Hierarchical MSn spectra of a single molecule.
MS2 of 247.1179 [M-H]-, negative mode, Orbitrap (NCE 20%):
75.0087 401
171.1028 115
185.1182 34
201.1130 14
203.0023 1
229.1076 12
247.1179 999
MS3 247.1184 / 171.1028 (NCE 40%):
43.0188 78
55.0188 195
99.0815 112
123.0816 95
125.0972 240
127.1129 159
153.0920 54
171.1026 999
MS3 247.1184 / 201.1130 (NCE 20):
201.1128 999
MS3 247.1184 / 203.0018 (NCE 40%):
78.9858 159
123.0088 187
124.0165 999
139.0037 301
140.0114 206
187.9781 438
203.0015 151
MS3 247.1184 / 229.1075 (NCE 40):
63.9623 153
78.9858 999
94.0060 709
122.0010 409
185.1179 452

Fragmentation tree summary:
C11H19O6-, minus C2H4O3 gives C9H15O3-
C11H19O6-, minus CH2O2 gives C10H17O4-
C11H19O6-, minus H2O gives C11H17O5-
Q: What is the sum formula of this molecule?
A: C11H20O6
Q: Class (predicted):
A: Hydroxy acids and derivatives
Q: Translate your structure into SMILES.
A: C(CCCCCC(=O)O)CC(O)C(O)C(=O)O
Q: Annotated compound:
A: 2,3-Dihydroxyundecanedioic acid
